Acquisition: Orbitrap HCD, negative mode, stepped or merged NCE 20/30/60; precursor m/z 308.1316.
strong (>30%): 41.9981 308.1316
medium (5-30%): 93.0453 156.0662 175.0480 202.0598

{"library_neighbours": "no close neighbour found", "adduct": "[M-H]-", "formula": "C16H23NO3S", "precursor_ion": "C16H22NO3S-", "fragments": "156.0662 C7H10NO3-; 41.9981 CNO-", "smiles": "C1CCCC1(C(=O)NCC1(O)CCOCC1)c1cccs1"}
